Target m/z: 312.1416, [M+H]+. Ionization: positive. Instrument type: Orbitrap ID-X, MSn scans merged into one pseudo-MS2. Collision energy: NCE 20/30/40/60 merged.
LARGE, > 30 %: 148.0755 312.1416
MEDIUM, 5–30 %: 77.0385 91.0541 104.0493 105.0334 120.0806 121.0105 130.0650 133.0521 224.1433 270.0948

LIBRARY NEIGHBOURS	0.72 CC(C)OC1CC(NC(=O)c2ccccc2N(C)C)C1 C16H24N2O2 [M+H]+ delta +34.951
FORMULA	C19H21NOS
NAME	3-(4-isopropylphenyl)-5-methyl-2-phenyl-1,3-thiazolidin-4-one
SMILES	c1cccc(C2SC(C)C(=O)N2c2ccc(C(C)C)cc2)c1
